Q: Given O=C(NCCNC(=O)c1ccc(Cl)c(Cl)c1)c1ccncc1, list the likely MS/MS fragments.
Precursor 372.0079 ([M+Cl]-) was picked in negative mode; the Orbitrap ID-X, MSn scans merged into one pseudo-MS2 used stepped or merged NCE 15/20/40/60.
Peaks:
strong (>30%): 336.0307 [C15H12Cl2N3O2-]
medium (5-30%): 121.0406 [C6H5N2O-] 187.9673 [C7H4Cl2NO-] 41.9981 [CNO-] 372.0070
weak (<5%): 190.0620 [C9H8N3O2-]
